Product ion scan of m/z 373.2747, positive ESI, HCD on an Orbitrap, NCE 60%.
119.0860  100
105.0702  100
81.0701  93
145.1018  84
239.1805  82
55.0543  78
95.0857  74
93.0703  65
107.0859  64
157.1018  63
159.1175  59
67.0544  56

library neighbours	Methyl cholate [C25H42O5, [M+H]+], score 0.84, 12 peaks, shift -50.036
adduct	[M+H-2H2O]+
neutral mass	408.2876
candidate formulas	C17H40N6O3S (+0.7 ppm), C24H40O5 (+2.4 ppm), C19H41ClN4O3 (+4.5 ppm); 15 CHNOPSFCl formulas within 5 ppm
formula	C24H40O5
precursor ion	C24H37O3+
np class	Terpenoids; Steroids; Cholane steroids
smiles	CC(CCC(=O)O)C1CCC2C3C(O)CC4CC(O)CCC4(C)C3CC(O)C12C
name	cholic acid
reported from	Homo sapiens, Caenorhabditis elegans
